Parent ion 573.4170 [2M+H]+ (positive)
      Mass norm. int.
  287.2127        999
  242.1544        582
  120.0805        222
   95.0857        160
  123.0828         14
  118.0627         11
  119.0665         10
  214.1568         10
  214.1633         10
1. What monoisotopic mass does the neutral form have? 286.2045
2. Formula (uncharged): C18H26N2O
3. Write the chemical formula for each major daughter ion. 287.2127 C18H27N2O+, 242.1544 C16H20NO+, 120.0805 C8H10N+, 95.0857 C7H11+
4. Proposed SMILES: CN(C)Cc1ccc(CNC(=O)C2CCC3CC3C2)cc1
5. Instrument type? Bruker timsTOF Pro 2
6. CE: 20/40/60 eV combined
7. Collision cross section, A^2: 248.1
